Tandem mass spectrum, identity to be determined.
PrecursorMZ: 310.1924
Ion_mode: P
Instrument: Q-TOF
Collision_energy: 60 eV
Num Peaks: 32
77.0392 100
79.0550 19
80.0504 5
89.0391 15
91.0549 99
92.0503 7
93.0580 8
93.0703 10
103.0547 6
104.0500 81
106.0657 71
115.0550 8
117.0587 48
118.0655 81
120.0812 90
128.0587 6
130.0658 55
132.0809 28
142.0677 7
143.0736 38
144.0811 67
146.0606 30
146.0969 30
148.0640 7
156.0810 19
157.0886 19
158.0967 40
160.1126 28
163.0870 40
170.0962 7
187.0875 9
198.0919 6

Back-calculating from [M+H]+, 310.1924 - 1.0073 yields a neutral mass of 309.1851 Da.
A 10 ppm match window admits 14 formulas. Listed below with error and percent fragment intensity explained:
C16H24FN3O2 -0.4 ppm, 96%
C19H23N3O +3.3 ppm, 94%
C16H27N3OS -7.6 ppm, 91%
C12H20FN9 +8.3 ppm, 90%
Coverage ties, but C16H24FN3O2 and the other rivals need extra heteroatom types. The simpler C19H23N3O is right (+3.3 ppm; RDBE 10).
Assign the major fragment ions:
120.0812 C8H10N+, loss of C11H14N2O
118.0655 C8H8N+, loss of C11H16N2O
104.0500 C7H6N+, loss of C12H18N2O
91.0549 C7H7+, loss of C12H17N3O
77.0392 C6H5+, loss of C13H19N3O; phenyl
Candidate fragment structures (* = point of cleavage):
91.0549 *c1ccc(C)c(*)c1
77.0392 *c1ccccc1
Structure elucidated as Cc1ccc(NCC2CCN(c3ccccc3)C2)cc1C(N)=O; its formula is C19H23N3O.
